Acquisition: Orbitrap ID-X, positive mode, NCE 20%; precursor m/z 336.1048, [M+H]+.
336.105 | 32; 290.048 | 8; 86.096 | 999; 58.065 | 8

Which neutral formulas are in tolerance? C12H21N3O4S2 (+0.5 ppm), C15H18ClN5S (+1.1 ppm), C9H22NO10P (-1.8 ppm), C13H14FN7OS (+3.2 ppm); 33 CHNOPSFCl formulas within 5 ppm
Write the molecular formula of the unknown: C15H18ClN5S
Major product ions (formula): 86.096 C5H12N+
IHD? 9
Structural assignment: CCN(CC)Cc1nnc2sc(Cc3ccc(Cl)cc3)nn12
